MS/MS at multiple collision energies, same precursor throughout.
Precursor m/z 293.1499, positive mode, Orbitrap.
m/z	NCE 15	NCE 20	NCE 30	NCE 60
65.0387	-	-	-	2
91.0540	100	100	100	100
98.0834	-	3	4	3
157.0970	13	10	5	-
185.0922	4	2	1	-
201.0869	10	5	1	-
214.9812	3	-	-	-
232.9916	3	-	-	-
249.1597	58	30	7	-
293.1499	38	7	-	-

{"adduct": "[M+H]+", "fragments": "249.1597 C14H21N2O2+, 201.0869 C8H13N2O4+, 157.0970 C7H13N2O2+, 91.0540 C7H7+", "formula": "C15H20N2O4", "smiles": "O=C(O)CN1CCCN(C(=O)OCc2ccccc2)CC1"}
